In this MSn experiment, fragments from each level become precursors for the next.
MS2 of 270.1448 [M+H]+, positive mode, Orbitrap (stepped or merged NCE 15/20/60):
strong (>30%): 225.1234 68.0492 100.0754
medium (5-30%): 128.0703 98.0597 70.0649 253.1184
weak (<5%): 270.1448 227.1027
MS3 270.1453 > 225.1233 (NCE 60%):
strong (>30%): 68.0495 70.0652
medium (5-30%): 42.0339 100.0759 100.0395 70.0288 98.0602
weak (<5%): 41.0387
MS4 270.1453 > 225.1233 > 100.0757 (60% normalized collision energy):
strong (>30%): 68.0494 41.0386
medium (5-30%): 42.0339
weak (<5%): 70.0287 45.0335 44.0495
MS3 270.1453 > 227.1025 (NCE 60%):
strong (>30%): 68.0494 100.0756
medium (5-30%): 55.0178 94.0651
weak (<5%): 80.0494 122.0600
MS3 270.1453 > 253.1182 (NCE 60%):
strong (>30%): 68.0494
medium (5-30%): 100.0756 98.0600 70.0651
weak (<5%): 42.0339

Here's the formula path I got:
C12H20N3O4+ -(CH3NO)-> C11H17N2O3+ -(C6H7NO2)-> C5H10NO+
C12H20N3O4+ -(C2H5N)-> C10H15N2O4+
C12H20N3O4+ -(H3N)-> C12H17N2O4+
1. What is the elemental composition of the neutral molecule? C12H19N3O4
2. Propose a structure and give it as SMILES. COC1CC(C(N)=O)N(C(=O)C2CC(=O)N(C)C2)C1
